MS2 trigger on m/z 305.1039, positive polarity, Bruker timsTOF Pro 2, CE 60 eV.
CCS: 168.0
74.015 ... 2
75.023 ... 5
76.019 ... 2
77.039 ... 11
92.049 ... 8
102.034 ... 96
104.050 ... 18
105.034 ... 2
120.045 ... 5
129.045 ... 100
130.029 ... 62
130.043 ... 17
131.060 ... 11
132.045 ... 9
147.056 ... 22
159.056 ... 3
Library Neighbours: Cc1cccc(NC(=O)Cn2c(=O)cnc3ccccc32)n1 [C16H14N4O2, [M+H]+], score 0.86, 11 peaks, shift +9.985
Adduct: [M+H]+
Formula: C17H12N4O2
Fragments: 147.056 C8H7N2O+, 130.029 C8H4NO+, 129.045 C8H5N2+, 104.050 C7H6N+, 102.034 C7H4N+
Rdbe: 14
Smiles: N#Cc1ccccc1NC(=O)Cn1cnc2ccccc2c1=O
